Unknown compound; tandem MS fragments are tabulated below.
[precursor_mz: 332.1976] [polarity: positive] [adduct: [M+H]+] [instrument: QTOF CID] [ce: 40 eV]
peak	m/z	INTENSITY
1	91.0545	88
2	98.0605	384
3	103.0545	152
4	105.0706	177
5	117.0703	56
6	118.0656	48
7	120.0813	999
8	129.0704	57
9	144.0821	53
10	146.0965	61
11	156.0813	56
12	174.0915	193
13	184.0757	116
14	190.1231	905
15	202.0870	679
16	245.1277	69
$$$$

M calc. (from [M+H]+): 332.1976 - 1.0073 = 331.1903 Da
24 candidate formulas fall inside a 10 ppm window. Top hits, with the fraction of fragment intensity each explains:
C18H25N3O3 +2.2 ppm, 100%
C11H22FN9O2 +6.9 ppm, 93%
C13H23F2N7O -8.7 ppm, 96%
best_formula=C18H25N3O3 ppm_error=+2.2 rdbe=8
Peak-by-peak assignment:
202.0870 C12H12NO2+, loss of C6H14N2O
190.1231 C12H16NO+, loss of C6H10N2O2
184.0757 C12H10NO+, loss of C6H16N2O2
174.0915 C11H12NO+, loss of C7H14N2O2
120.0813 C8H10N+, loss of C10H16N2O3
105.0706 C8H9+, loss of C10H17N3O3
103.0545 C8H7+, loss of C10H19N3O3
98.0605 C5H8NO+, loss of C13H18N2O2
91.0545 C7H7+, loss of C11H19N3O3; benzyl/tropylium
Everything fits CN1CC(C(=O)NC(CN2CCOCC2)c2ccccc2)CC1=O, a C18H25N3O3 molecule.
